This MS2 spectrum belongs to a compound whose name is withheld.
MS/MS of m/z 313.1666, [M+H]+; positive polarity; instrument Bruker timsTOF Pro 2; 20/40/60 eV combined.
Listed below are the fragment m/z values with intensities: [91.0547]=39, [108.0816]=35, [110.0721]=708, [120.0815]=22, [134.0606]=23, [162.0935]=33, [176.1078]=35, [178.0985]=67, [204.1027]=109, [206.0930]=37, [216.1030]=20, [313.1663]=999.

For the [M+H]+ case the neutral comes to 313.1666 - 1.0073 = 312.1593 Da.
Of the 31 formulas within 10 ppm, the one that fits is C17H20N4O2 (+2.2 ppm, RDBE 10).
Assigned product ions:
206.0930 C10H12N3O2+, loss of C7H9N
204.1027 C12H14NO2+, loss of C5H7N3
178.0985 C9H12N3O+, loss of C8H9NO
176.1078 C11H14NO+, loss of C6H7N3O
110.0721 C5H8N3+, loss of C12H13NO2
108.0816 C7H10N+, loss of C10H11N3O2
91.0547 C7H7+, loss of C10H14N4O2
Fragment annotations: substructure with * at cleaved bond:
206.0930 *C(=O)C1CCC(=O)N(c2cnn(C)c2)C1
204.1027 *C(=O)CCC(*)C(=O)Nc1ccccc1C
178.0985 *C1CCC(=O)N(c2cnn(C)c2)C1
110.0721 *CN(*)c1cnn(C)c1
It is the C17H20N4O2 compound drawn as Cc1ccccc1NC(=O)C1CCC(=O)N(c2cnn(C)c2)C1.
